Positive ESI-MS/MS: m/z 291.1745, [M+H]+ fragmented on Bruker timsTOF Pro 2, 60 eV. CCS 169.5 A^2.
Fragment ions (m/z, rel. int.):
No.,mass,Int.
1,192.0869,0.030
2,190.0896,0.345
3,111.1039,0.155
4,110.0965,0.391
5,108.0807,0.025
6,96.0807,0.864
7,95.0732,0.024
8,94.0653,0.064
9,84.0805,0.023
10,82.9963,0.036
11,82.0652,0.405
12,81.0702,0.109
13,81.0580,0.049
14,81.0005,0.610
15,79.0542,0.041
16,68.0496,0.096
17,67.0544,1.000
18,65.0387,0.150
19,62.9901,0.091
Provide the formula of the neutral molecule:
C13H26N2O3S
What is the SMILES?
CN(CC(=O)NC(C)(C)C)C1CCCC1S(C)(=O)=O
Exam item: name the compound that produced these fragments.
N-tert-butyl-2-[(2-methanesulfonylcyclopentyl)(methyl)amino]acetamide
